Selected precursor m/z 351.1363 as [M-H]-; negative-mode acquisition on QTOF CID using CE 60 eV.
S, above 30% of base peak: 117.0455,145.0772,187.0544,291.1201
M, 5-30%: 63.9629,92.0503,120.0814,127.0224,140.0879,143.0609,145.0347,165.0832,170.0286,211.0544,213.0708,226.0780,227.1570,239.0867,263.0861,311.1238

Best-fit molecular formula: C15H23F3N2O2S. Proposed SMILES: FC(F)(F)CC1CCCCC1NS(=O)(=O)CC1(C#N)CCCC1.
